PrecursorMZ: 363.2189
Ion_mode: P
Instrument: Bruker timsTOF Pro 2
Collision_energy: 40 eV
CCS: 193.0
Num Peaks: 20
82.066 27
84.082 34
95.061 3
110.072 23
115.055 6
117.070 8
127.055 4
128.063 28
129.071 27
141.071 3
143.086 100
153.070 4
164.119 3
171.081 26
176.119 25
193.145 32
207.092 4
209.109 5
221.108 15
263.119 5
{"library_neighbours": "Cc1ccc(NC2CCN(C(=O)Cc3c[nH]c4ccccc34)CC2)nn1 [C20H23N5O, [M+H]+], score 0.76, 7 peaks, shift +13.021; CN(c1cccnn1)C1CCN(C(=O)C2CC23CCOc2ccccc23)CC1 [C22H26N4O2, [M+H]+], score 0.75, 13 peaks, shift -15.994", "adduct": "[M+H]+", "neutral_mass": "362.2107", "formula": "C22H26N4O", "precursor_ion": "C22H27N4O+", "smiles": "O=C(C1CC12CCc1ccccc12)N1CCC(n2ncc3c2CNC3)CC1"}
